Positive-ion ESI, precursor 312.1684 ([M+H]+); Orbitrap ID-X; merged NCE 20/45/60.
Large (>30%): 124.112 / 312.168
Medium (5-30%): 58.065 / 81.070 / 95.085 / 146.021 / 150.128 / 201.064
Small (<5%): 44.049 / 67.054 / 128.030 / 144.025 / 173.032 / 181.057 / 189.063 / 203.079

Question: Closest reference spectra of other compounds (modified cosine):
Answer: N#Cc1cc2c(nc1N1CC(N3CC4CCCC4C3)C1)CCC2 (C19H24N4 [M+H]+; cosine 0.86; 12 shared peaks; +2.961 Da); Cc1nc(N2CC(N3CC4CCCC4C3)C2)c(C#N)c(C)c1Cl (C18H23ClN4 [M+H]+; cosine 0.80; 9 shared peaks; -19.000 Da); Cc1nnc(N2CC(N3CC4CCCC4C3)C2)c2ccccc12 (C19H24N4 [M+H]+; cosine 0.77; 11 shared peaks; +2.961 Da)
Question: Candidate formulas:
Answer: C12H26ClN3O4 (-0.2 ppm), C16H20F3N3 (+0.6 ppm), C11H18FN9O (-2.3 ppm); 10 CHNOPSFCl formulas within 5 ppm
Question: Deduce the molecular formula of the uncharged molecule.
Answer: C16H20F3N3
Question: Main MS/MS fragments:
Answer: 201.064 C9H8F3N2+, 150.128 C10H16N+, 124.112 C8H14N+
Question: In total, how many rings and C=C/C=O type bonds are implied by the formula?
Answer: 7
Question: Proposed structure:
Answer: FC(F)(F)c1cccnc1N1CC(N2CC3CCCC3C2)C1
